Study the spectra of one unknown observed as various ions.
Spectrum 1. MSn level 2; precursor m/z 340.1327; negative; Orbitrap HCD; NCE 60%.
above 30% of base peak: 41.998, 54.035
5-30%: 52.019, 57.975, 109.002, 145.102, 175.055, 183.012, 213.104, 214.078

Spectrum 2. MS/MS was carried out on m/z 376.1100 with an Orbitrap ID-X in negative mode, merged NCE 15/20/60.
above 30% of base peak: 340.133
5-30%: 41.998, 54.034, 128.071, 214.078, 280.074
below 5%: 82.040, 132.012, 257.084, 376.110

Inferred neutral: 341.1400 from 340.1327 as [M-H]-; 341.1406 from 376.1100 as [M+Cl]-
Molecular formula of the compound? C16H16FN7O
Which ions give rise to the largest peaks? from the [M-H]- precursor, 214.078 C12H9FN3-; 54.035 C3H4N-; 52.019 C3H2N-; 41.998 CNO-
Top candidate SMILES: Cn1nncc1C(=O)NC1CCc2nnc(-c3ccc(F)cc3)n2C1
